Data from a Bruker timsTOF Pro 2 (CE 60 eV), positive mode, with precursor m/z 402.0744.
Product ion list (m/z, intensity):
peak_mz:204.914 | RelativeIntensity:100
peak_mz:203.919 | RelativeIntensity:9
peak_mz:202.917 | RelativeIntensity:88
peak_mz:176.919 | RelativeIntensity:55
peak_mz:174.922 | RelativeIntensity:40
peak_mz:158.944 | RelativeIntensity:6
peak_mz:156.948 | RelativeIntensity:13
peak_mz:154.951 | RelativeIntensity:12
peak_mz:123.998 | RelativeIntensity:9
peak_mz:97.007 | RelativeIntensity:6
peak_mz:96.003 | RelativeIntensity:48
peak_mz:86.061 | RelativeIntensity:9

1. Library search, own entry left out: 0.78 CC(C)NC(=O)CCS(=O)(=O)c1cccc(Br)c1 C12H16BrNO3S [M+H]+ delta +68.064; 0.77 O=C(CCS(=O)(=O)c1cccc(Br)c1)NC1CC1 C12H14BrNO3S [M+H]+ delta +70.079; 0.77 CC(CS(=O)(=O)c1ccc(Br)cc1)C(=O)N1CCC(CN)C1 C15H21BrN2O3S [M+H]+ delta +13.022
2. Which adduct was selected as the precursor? [M+H]+
3. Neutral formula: C17H24BrNO3S
4. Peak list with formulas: 202.917 C6H4BrOS+; 174.922 C5H4BrS+; 123.998 C6H4OS+; 96.003 C5H4S+; 86.061 C4H8NO+
5. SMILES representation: CC1CCCC(NC(=O)C(C)CS(=O)(=O)c2ccc(Br)cc2)C1
